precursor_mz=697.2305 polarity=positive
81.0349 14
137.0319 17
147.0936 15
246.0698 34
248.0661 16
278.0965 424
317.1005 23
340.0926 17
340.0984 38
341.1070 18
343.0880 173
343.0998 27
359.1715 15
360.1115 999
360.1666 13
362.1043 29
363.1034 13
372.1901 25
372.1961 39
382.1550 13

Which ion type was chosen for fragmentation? [2M+Na]+. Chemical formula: C14H19N5O3S. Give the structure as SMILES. CC(C)c1nnc(SCCC(=O)NC(N)=O)n1Cc1ccco1. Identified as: [3-({4-[(furan-2-yl)methyl]-5-(propan-2-yl)-4H-1,2,4-triazol-3-yl}sulfanyl)propanoyl]urea. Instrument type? Bruker timsTOF Pro 2. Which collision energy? stepped 20/40/60 eV. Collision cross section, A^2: 257.0.
